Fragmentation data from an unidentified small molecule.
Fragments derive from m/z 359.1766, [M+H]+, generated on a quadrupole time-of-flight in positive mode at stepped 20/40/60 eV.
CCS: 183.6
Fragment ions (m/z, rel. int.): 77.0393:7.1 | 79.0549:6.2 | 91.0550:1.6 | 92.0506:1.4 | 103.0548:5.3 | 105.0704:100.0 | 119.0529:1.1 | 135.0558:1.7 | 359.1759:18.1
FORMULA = C23H22N2O2
SMILES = Cc1ccccc1CN(Cc1ccccn1)C(=O)C1Cc2ccccc2O1
